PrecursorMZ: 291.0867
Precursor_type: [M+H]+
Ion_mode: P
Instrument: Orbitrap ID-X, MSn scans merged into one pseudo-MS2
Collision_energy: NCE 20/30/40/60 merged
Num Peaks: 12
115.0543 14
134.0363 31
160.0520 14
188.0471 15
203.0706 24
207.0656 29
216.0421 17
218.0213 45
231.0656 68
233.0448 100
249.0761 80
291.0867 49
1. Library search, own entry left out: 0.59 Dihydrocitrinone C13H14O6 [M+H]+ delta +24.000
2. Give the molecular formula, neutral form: C15H14O6
3. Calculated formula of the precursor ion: C15H15O6+
4. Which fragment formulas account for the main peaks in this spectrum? 249.0761 C13H13O5+, 233.0448 C12H9O5+, 231.0656 C13H11O4+
5. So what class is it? Naphthopyrans / Naphthopyranones
6. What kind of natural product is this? Polyketides; Naphthalenes
7. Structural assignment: c1c(O)cc2cc3c(c(O)c2c1OC)C(=O)CC(C)(O)O3
8. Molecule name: O8-Demethylfonsecin B
9. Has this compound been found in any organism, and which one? Aspergillus carbonarius, Aspergillus tubingensis and 2 more
